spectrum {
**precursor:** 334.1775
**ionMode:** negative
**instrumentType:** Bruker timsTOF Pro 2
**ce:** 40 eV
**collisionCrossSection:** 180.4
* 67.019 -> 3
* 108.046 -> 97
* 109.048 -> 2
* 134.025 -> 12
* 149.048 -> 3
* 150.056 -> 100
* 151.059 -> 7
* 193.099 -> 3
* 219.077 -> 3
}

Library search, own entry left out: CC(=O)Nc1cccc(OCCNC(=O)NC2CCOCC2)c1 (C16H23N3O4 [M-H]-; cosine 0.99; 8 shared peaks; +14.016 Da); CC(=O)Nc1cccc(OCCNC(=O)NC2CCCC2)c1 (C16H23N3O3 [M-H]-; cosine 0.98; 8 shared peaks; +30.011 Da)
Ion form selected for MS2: [M-H]-
Determine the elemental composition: C17H25N3O4
Annotated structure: CC(=O)Nc1cccc(OCCNC(=O)NC2CCC(O)CC2)c1
